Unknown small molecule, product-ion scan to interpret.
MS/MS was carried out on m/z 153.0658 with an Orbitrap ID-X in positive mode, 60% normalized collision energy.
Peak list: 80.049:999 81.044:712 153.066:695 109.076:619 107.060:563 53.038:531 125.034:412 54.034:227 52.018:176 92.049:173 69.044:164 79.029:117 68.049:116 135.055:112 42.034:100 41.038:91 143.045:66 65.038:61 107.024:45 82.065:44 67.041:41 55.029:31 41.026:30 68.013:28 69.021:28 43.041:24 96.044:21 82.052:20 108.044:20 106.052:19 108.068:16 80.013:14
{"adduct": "[M+H]+", "precursor_ion": "C7H9N2O2+", "formula": "C7H8N2O2", "smiles": "O=C(O)c1cnc2n1CCC2"}
